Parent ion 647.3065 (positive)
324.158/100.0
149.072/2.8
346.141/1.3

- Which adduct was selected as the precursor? [2M+H]+
- Neutral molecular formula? C16H17N7O
- Parent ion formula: C32H35N14O2+
- Write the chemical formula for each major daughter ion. 324.158 C16H18N7O+
- Proposed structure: Cn1nnnc1-c1cccc(NC(=O)c2[nH]nc3c2CCCC3)c1
- Instrument: Bruker timsTOF Pro 2
- Which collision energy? 20 eV
- CCS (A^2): 252.2
